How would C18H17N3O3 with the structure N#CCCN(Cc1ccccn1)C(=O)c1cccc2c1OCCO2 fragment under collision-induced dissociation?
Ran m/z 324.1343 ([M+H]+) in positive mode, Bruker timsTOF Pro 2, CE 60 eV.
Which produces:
77.038/23%, 79.018/6%, 79.054/15%, 91.018/4%, 93.034/3%, 107.013/100%, 107.050/16%, 119.013/4%, 121.029/6%, 135.044/10%, 137.024/11%, 163.039/51%
Ion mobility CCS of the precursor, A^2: 171.6
